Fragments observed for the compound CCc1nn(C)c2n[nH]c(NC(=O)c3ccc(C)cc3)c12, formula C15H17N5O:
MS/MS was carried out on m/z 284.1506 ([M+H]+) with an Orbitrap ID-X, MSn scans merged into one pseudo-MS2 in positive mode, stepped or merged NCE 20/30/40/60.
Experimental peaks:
[65.039, 19%]  [79.054, 15%] [C6H7+]  [91.054, 25%] [C7H7+]  [119.049, 24%] [C8H7O+]  [131.060, 44%]  [149.082, 37%] [C7H9N4+]  [266.140, 100%] [C15H16N5+]  [284.151, 86%] [C15H18N5O+]
